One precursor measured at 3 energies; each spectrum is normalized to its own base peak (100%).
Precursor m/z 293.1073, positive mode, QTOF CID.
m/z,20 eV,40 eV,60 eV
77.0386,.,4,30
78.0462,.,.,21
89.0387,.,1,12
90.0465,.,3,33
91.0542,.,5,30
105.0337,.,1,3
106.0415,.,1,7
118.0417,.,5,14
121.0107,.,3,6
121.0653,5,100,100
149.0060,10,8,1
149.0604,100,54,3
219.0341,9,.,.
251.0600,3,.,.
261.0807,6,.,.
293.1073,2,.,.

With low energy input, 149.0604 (C9H9O2+) is the prominent product ion; with high energy input, 121.0653 (C8H9O+) is.
{"adduct": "[M+H]+", "fragments": "149.0604 C9H9O2+; 149.0060 C8H5OS+; 121.0653 C8H9O+; 91.0542 C7H7+; 90.0465 C7H6+; 89.0387 C7H5+; 78.0462 C6H6+; 77.0386 C6H5+", "formula": "C13H16N4O2S", "smiles": "COC(=O)c1ccc(CSc2nnnn2C(C)C)cc1"}
